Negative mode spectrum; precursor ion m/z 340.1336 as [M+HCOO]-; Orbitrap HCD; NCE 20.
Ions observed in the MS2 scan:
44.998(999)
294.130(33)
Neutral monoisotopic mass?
295.1354
What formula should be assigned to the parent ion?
C15H22N3O4S-
What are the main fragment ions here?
294.130 C14H20N3O2S-
Give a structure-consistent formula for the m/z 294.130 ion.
C14H20N3O2S-
Parent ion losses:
CH2O2 (formic acid from the adduct) to 294.130
Based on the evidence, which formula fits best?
C14H21N3O2S
Count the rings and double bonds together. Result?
6
List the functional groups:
amide; piperidine
Q: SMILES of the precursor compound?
CCCNC(=O)C1CCCN(C(=O)c2csnc2C)C1
Which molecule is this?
1-(3-methyl-1,2-thiazole-4-carbonyl)-N-propylpiperidine-3-carboxamide
